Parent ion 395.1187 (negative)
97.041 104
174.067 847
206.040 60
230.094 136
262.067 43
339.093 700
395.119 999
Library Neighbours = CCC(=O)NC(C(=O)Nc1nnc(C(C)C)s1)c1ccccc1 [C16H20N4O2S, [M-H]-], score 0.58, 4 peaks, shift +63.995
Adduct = [M-H]-
Candidate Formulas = C20H20N4O3S (+0.9 ppm), C23H16F4N2 (+2.6 ppm), C19H22ClF5O (-4.9 ppm), C12H19ClF2N8O3 (+5.8 ppm), C9H17F5N8O4 (-8.4 ppm); 170 CHNOPSFCl formulas within 10 ppm
Formula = C20H20N4O3S
Precursor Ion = C20H19N4O3S-
Smiles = CCC(=O)N(C)c1ccccc1C(=O)Nc1nc(-c2cccc(OC)c2)ns1
Instrument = Bruker timsTOF Pro 2
Collision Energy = 20/40/60 eV combined
Ccs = 201.0
